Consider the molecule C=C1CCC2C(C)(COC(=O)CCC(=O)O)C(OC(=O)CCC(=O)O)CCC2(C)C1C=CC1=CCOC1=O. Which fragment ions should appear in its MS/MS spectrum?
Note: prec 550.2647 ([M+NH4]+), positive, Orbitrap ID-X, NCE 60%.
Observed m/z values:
mz,intensity
79.0539,37
91.0540,58
93.0696,41
95.0853,42
105.0696,85
107.0853,41
109.1010,42
117.0695,45
119.0849,62
131.0851,69
133.1009,100
143.0851,55
145.1011,54
159.1166,41
181.1009,52
